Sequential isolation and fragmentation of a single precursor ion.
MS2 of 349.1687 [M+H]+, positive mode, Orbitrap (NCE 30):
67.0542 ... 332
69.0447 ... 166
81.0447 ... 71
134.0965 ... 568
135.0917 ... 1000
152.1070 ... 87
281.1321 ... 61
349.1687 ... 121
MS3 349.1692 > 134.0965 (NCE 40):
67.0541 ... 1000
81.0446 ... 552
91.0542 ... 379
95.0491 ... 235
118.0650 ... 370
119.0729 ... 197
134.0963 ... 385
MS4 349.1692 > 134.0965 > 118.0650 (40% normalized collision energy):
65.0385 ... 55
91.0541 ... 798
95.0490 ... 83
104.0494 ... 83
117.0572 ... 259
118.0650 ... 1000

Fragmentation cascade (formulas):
C17H25N4O2S+ -(C8H13N3O2S)-> C9H12N+ -(CH4)-> C8H8N+
Question: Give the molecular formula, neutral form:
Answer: C17H24N4O2S
Question: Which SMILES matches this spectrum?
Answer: Cc1ccc(S(=O)(=O)NC2CC(Cn3cccn3)C2)cc1N(C)C
